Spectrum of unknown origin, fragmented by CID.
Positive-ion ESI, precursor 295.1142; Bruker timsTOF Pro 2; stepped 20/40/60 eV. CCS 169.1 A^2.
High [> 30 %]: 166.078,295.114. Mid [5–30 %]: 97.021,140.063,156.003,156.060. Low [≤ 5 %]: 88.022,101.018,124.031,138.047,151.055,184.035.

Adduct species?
[M+H]+
Which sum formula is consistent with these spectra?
C12H15FN6S
Detected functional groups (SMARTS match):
aniline nitrogen; piperazine; pyrimidine; aryl fluoride
SMILES:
CCc1nsc(N2CCN(c3cc(F)ncn3)CC2)n1
